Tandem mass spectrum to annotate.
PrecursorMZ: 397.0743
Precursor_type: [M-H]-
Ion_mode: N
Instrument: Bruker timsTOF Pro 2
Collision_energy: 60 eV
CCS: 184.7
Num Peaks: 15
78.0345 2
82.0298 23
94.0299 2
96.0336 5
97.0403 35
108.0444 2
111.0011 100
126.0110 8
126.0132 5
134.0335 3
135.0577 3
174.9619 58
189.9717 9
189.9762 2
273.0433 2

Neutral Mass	398.0816
Precursor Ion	C16H18ClN4O4S-
Fragments	174.9619 C6H4ClO2S-, 111.0011 C6H4Cl-, 97.0403 C4H5N2O-, 82.0298 C4H4NO-
Formula	C16H19ClN4O4S
Groups	amide; tertiary amine; sulfonamide; benzene ring; piperazine; aryl chloride
Smiles	Cc1cc(NC(=O)CN2CCN(S(=O)(=O)c3ccc(Cl)cc3)CC2)no1
Name	2-[4-(4-chlorobenzenesulfonyl)piperazin-1-yl]-N-(5-methyl-1,2-oxazol-3-yl)acetamide
